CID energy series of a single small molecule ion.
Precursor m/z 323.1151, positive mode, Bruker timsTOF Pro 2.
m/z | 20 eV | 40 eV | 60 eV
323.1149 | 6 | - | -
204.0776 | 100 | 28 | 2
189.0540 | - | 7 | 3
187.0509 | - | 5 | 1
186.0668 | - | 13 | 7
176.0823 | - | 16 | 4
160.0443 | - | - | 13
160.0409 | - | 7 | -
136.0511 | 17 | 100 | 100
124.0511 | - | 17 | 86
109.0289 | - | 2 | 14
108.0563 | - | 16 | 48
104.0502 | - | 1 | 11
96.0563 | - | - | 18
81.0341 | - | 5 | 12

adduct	[M+H]+
fragments	204.0776 C10H10N3O2+, 186.0668 C10H8N3O+, 176.0823 C9H10N3O+, 124.0511 C5H6N3O+, 109.0289 C6H5O2+, 108.0563 C5H6N3+, 104.0502 C7H6N+, 96.0563 C4H6N3+
formula	C17H14N4O3
smiles	Cn1ccc(NC(=O)c2occc2COc2cccc(C#N)c2)n1
name	3-[(3-cyanophenoxy)methyl]-N-(1-methyl-1H-pyrazol-3-yl)furan-2-carboxamide
